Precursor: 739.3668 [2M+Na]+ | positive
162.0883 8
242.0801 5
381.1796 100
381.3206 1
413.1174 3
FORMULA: C20H26N2O4
GROUPS: carboxylic acid; amide; lactam; benzene ring; piperidine
SMILES: O=C(CCC1Cc2ccccc2NC1=O)N1CCCCC1CCC(=O)O
INSTRUMENT: Bruker timsTOF Pro 2
COLLISION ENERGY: 60 eV
CCS: 262.7
